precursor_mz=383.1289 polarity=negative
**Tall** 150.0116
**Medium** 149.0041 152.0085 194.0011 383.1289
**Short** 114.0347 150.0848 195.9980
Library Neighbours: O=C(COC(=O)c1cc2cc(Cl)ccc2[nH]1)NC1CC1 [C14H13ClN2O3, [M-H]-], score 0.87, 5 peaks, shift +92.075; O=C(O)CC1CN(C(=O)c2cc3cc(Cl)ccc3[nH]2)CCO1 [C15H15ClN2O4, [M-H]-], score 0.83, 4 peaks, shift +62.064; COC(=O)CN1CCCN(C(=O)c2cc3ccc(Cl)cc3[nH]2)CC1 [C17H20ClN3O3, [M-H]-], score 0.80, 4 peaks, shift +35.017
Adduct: [M-H]-
Candidate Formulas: C20H21ClN4O2 (+2.3 ppm), C20H29ClOS2 (+3.5 ppm), C13H18ClFN10O (+6.3 ppm), C23H19F3O2 (+6.4 ppm), C11H22F2N8OS2 (+9.3 ppm); 127 CHNOPSFCl formulas within 10 ppm
Formula: C20H21ClN4O2
Fragments: 150.0116 C8H5ClN-, 149.0041 C8H4ClN-
Smiles: O=C(Nc1cccnc1N1CCC(CO)CC1)c1cc2ccc(Cl)cc2[nH]1
Instrument: Bruker timsTOF Pro 2
Collision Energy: 40 eV
Ccs: 193.9
